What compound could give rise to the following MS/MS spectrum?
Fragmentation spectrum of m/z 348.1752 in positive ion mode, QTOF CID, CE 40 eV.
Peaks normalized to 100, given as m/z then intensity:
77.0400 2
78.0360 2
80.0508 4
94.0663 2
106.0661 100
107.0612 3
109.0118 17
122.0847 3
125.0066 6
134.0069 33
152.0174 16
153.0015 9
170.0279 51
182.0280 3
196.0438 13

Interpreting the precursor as [M+H]+ gives M = 348.1752 - 1.0073, i.e. 347.1679 Da.
Candidates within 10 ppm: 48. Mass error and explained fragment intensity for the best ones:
C15H26FN3O3S +0.1 ppm, 80%
C16H30NO3PS -1.4 ppm, 81%
C18H25N3O2S +3.4 ppm, 89%
Fragment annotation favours C18H25N3O2S, with a +3.4 ppm error and RDBE of 8.
How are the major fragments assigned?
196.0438 C9H10NO2S+, loss of C9H16N2
170.0279 C7H8NO2S+, loss of C11H18N2
152.0174 C7H6NOS+, loss of C11H20N2O
109.0118 C6H5S+, loss of C12H21N3O2
106.0661 C7H8N+, loss of C11H18N2O2S
Each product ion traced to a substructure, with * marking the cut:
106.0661 *C(C)c1ccncc1
This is N-tert-butyl-2-({[1-(pyridin-4-yl)ethyl]amino}methyl)benzene-1-sulfonamide (C18H25N3O2S): CC(NCc1ccccc1S(=O)(=O)NC(C)(C)C)c1ccncc1
